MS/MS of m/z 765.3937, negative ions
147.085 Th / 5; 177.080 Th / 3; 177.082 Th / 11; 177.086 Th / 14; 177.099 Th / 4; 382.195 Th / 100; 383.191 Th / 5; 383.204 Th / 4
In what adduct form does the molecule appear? [2M-H]-. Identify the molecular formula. C22H26FN3O2. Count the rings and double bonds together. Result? 11. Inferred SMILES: CC(CO)(CNC(=O)NCCc1c[nH]c2ccc(F)cc12)Cc1ccccc1. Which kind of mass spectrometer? Bruker timsTOF Pro 2. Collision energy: 20/40/60 eV combined. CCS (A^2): 272.2.
